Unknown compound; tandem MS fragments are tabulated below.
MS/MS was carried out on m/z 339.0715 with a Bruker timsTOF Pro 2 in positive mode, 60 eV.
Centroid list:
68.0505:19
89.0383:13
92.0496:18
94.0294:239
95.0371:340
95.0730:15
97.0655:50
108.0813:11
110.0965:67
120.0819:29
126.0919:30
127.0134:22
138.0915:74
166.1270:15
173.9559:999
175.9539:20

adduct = [M+H]+
formula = C15H19BrN2O2
smiles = CC1(C(=O)N2CCC(Oc3cncc(Br)c3)C2)CCC1
